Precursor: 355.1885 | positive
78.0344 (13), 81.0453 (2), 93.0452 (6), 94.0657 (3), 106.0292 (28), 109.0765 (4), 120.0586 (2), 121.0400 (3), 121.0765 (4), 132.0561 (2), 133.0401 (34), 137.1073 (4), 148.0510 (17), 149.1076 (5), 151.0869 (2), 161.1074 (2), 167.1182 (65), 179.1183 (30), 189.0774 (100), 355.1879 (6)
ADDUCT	[M+H]+
FORMULA	C18H22N6O2
SMILES	CCn1cc(C2OCCC2CNc2ncccc2-c2nc(C)no2)cn1
INSTRUMENT	Bruker timsTOF Pro 2
COLLISION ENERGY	20/40/60 eV combined
CCS	188.2
